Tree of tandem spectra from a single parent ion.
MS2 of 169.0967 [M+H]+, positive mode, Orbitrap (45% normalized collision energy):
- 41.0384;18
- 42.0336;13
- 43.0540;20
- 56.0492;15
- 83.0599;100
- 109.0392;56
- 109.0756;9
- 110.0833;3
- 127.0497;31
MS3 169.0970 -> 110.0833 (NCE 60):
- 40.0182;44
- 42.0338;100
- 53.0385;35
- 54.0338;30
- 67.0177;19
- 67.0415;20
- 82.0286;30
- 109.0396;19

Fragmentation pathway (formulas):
C8H13N2O2+ -(C2H3O2)-> C6H10N2+
- MolecularFormula: C8H12N2O2
- Structure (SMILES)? Cc1[nH]nc(C(C)C)c1C(=O)O
